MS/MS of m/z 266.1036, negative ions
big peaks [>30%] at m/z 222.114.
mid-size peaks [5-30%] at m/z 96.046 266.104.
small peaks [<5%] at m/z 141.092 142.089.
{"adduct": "[M-H]-", "formula": "C13H17NO5", "fragments": "222.114 C12H16NO3-, 96.046 C5H6NO-", "neutral_losses": "CO2 (carbon dioxide) to 222.114", "smiles": "CC1(C(=O)NCc2ccc(C(=O)O)o2)CCCOC1", "name": "5-{[(3-methyloxan-3-yl)formamido]methyl}furan-2-carboxylic acid", "instrument": "Bruker timsTOF Pro 2", "collision_energy": "20 eV", "ccs": "171.1"}
